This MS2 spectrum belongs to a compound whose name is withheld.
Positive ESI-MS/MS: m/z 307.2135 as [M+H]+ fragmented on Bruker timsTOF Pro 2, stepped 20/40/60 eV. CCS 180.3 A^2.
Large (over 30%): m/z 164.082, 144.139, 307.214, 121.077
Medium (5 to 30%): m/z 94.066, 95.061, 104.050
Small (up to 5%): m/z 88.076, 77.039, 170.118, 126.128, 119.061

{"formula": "C16H26N4O2", "name": "2-(propan-2-yl)-N-(4,5,6,7-tetrahydro-1H-1,3-benzodiazol-5-yl)-1,4-oxazepane-4-carboxamide", "smiles": "C1Cc2[nH]cnc2CC1NC(=O)N1CCCOC(C(C)C)C1"}
